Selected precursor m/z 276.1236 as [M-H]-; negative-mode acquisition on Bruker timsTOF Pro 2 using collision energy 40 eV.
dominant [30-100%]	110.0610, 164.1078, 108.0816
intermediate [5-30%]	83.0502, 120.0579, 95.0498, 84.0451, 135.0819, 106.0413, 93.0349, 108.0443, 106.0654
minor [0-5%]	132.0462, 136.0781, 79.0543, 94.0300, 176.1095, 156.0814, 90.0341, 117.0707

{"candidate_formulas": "C9H20N5O3P (+1.8 ppm), C15H19NO4 (-1.9 ppm), C13H18F3NO2 (+6.9 ppm); 17 CHNOPSFCl formulas within 10 ppm", "formula": "C15H19NO4", "smiles": "CCc1ccc(C2CCCN2C(=O)C2CC2C(=O)O)o1", "name": "2-[2-(5-ethylfuran-2-yl)pyrrolidine-1-carbonyl]cyclopropane-1-carboxylic acid"}
